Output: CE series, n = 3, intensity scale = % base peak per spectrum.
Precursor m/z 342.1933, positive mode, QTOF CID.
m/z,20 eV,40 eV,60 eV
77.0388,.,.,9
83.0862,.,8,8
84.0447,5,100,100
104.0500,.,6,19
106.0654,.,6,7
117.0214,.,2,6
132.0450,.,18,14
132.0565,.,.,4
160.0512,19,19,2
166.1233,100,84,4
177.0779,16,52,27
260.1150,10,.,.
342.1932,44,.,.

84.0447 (C4H6NO+) becomes the base peak at high energy, while 166.1233 (C10H16NO+) holds that role at low energy.
- Adduct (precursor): [M+H]+
- Which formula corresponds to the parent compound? C18H23N5O2
- Report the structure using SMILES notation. Cn1nnc2cc(C(=O)NC3CC(=O)N(C4CCCCC4)C3)ccc21
